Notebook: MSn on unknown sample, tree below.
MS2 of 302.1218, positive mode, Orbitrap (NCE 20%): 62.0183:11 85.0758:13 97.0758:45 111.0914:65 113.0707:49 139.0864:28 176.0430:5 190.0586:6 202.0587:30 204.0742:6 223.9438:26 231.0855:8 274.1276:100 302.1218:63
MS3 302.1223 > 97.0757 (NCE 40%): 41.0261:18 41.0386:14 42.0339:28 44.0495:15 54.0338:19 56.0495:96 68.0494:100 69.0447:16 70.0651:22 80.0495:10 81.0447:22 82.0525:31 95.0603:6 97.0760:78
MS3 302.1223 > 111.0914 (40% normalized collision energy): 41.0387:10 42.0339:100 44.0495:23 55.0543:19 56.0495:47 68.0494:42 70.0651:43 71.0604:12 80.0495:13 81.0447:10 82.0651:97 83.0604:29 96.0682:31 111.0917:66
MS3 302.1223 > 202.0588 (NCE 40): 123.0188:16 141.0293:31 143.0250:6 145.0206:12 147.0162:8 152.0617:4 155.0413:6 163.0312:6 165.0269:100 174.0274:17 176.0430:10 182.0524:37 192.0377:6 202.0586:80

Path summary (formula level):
C12H15F3N5O+ -(C7H6F3N3O)-> C5H9N2+
C12H15F3N5O+ -(C6H4F3N3O)-> C6H11N2+
C12H15F3N5O+ -(C4H8N2O)-> C8H7F3N3+
{"adduct": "[M+H]+", "formula": "C12H14F3N5O", "smiles": "O=C1CN(C2CN(c3nccc(C(F)(F)F)n3)C2)CCN1"}
